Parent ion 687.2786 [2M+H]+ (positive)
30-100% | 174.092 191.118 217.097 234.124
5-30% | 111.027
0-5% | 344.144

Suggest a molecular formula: C18H21N3O2S
SMILES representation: C1CCC(=O)N1c1cccc(CNC(=O)NC(C)c2cccs2)c1
Instrument: Bruker timsTOF Pro 2
Energy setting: 40 eV
Collision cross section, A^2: 247.3
